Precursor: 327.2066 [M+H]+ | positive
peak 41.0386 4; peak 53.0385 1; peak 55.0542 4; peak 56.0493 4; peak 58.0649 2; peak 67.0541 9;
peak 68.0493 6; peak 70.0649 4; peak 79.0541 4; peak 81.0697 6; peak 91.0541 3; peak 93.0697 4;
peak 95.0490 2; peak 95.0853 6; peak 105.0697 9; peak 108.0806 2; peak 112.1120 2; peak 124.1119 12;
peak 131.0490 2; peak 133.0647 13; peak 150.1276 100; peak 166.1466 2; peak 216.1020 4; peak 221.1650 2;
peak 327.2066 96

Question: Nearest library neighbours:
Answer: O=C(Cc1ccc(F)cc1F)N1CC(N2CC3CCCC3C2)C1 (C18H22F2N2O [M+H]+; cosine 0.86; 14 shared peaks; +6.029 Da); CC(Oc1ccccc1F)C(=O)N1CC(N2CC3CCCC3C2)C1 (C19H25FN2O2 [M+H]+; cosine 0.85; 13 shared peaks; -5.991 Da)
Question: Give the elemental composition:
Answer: C20H26N2O2
Question: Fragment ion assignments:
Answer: 150.1276 C10H16N+, 133.0647 C9H9O+, 124.1119 C8H14N+
Question: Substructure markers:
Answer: 70.0649 = pyrrolinium (proline/pyrrolidine immonium)
Question: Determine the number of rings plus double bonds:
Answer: 9
Question: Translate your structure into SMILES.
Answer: O=C(C1CCc2ccccc2O1)N1CC(N2CC3CCCC3C2)C1
Question: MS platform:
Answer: Orbitrap ID-X, MSn scans merged into one pseudo-MS2
Question: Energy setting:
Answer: NCE 20/30/40/60 merged
